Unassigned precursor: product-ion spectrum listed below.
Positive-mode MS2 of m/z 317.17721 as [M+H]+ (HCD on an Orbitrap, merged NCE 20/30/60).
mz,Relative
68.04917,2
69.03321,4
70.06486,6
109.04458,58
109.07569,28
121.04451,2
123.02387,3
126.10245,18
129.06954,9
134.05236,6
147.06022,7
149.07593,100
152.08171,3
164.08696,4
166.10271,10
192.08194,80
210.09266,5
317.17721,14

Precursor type [M+H]+; M(neutral) = 317.17721 - 1.0073 = 316.1699 Da.
My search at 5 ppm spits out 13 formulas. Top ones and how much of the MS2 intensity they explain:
C17H21FN4O 0.0 ppm, 98%
C9H23ClF2N8 -0.9 ppm, 61%
C9H25FN6O3S +2.0 ppm, 26%
C14H22F2N4O2 -3.6 ppm, 72%
C10H18F2N10 +4.9 ppm, 73%
Unlike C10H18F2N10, C17H21FN4O can explain m/z 192.08194, namely as C11H11FNO+.
Top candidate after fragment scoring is C17H21FN4O at 0.0 ppm with RDBE 9.
Subformula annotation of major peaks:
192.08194 C11H11FNO+, loss of C6H11N3
149.07593 C10H10F+, loss of C7H12N4O
126.10245 C6H12N3+, loss of C11H10FNO
109.07569 C6H9N2+, loss of C11H13FN2O
109.04458 C7H6F+, loss of C10H16N4O; fluorobenzyl
Portions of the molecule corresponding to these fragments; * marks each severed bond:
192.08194 *C(=O)N1CCCC1c1ccc(F)cc1
149.07593 *CCCC(*)c1ccc(F)cc1
126.10245 *NCCc1cnn(C)c1
109.07569 *CCc1cnn(C)c1
Annotation: Cn1cc(CCNC(=O)N2CCCC2c2ccc(F)cc2)cn1, C17H21FN4O
